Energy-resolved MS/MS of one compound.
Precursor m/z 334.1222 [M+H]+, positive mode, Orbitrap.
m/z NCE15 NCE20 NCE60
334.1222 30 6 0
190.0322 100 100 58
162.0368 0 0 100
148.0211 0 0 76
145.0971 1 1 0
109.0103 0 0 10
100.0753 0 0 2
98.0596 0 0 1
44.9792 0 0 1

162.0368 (C9H8NS+) becomes the base peak at high energy, while 190.0322 (C10H8NOS+) holds that role at low energy.
Assigned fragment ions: 190.0322 C10H8NOS+; 162.0368 C9H8NS+; 148.0211 C8H6NS+
Molecular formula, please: C16H19N3O3S
Propose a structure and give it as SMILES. C1(O)(C(N)=O)CCN(C(=O)CCc2nc3ccccc3s2)CC1
